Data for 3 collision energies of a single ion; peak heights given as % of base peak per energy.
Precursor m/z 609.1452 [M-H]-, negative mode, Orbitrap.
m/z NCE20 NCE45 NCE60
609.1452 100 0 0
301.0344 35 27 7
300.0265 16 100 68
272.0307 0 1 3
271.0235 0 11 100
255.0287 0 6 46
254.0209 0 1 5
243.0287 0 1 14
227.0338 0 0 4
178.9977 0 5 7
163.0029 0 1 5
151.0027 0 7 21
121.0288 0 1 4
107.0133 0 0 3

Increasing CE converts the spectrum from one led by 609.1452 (C27H29O16-) to one led by 271.0235 (C14H7O6-).
Question: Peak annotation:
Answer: 301.0344 C15H9O7-, 300.0265 C15H8O7-, 271.0235 C14H7O6-, 255.0287 C14H7O5-, 151.0027 C7H3O4-
Question: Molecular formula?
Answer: C27H30O16
Question: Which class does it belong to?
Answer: Flavonoid glycosides
Question: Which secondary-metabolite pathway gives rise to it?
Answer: Shikimates and Phenylpropanoids > Flavonoids > Flavonols
Question: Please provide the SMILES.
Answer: CC1OC(OCC2OC(Oc3c(-c4ccc(O)c(O)c4)oc4cc(O)cc(O)c4c3=O)C(O)C(O)C2O)C(O)C(O)C1O
Question: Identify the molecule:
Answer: RUTIN
Question: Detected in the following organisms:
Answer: Hypericum perforatum, Styphnolobium japonicum and 668 more
